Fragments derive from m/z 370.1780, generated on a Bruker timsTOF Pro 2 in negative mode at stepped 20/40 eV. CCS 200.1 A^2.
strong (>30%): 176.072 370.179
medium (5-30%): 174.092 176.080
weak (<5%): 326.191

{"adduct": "[M-H]-", "neutral_mass": "371.1845", "precursor_ion": "C20H24N3O4-", "fragments": "176.072 C10H10NO2-; 174.092 C11H12NO-", "formula": "C20H25N3O4", "rdbe": "10", "groups": "carboxylic acid, amide, benzene ring", "smiles": "CC(C)(C)c1noc(CCCC(=O)N2Cc3ccccc3CC2C(=O)O)n1", "name": "2-[4-(3-tert-butyl-1,2,4-oxadiazol-5-yl)butanoyl]-1,2,3,4-tetrahydroisoquinoline-3-carboxylic acid"}
